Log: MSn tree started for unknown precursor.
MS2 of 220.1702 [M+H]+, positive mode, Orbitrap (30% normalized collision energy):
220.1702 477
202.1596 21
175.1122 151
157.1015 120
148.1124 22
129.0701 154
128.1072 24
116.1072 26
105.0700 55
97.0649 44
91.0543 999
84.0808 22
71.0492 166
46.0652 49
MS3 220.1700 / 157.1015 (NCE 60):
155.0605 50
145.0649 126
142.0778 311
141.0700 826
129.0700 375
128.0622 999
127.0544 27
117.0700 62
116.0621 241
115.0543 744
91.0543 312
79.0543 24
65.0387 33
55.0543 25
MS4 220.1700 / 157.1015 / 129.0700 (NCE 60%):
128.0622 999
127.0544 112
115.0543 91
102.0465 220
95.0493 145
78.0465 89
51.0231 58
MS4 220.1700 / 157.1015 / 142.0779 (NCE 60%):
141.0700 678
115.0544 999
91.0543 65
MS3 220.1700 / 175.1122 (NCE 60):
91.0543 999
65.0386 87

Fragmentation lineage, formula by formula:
C14H22NO+, minus C2H9NO gives C12H13+, minus C2H4 gives C10H9+
C14H22NO+, minus C2H9NO gives C12H13+, minus CH3 gives C11H10+
C14H22NO+, minus C2H7N gives C12H15O+
Formula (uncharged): C14H21NO
Identify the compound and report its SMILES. CCNC(Cc1ccccc1)C1CCCO1
So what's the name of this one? Zylofuramine
